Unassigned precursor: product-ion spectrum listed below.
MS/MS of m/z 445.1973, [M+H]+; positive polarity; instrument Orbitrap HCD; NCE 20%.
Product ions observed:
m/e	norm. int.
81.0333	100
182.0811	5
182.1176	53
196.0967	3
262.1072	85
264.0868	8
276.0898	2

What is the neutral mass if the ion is [M+H]+? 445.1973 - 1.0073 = 444.1900 Da.
5 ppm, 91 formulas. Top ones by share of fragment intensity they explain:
C14H30F2N8O2S2 -0.2 ppm, 100%
C16H28N8O5S -0.7 ppm, 100%
C23H28N2O7 +0.8 ppm, 99%
Tie-break: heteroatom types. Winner C23H28N2O7 (+0.8 ppm, RDBE 11); runner-up C16H28N8O5S needs more element kinds.
Interpretation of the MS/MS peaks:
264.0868 C13H14NO5+, loss of C10H15NO2
262.1072 C14H16NO4+, loss of C9H13NO3
196.0967 C10H14NO3+, loss of C13H15NO4
182.1176 C10H16NO2+, loss of C13H13NO5
182.0811 C9H12NO3+, loss of C14H17NO4
81.0333 C5H5O+, loss of C18H24N2O6
Assigned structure C12C=CC3(CN(CC4CCCO4)C(=O)C3C1C(=O)Nc1cc(OC)c(OC)c(OC)c1)O2; molecular formula C23H28N2O7.
